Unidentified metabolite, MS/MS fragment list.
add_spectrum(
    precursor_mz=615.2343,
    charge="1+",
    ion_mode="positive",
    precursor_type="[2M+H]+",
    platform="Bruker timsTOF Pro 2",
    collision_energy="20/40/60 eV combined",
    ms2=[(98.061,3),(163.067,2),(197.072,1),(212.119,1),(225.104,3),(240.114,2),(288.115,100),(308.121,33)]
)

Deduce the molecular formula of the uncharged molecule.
C15H15F2N3O2
Substructures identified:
amide; lactam; benzene ring; indole
Annotated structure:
O=C1CCCC(C(=O)Nc2ccc3ccn(C(F)F)c3c2)N1
